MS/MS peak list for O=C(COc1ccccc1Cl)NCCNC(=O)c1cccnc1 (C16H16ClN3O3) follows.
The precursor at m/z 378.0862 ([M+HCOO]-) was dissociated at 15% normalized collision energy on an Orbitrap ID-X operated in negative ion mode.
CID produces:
44.9976;4
61.9877;2
122.0242;9
136.0398;8
184.0165;3
274.0749;2
332.0807;100
